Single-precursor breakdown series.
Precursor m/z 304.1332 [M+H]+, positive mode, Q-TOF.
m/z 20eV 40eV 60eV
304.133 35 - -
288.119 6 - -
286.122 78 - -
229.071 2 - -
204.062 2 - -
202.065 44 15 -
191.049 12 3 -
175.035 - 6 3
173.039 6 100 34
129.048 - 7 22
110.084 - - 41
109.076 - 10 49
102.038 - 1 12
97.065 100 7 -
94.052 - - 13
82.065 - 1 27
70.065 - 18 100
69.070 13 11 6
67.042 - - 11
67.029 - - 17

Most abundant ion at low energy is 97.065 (C6H9O+); at high energy it is 70.065 (C4H8N+).
1. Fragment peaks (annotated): 286.122 C12H20N3O3S+, 202.065 C7H12N3O2S+, 173.039 C6H9N2O2S+, 129.048 C5H9N2S+, 110.084 C6H10N2+, 109.076 C6H9N2+, 102.038 C4H8NS+, 97.065 C6H9O+
2. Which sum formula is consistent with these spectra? C12H21N3O4S
3. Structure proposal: CC(C)c1nc(S(=O)(=O)NCC(C(=O)O)C(C)C)c[nH]1
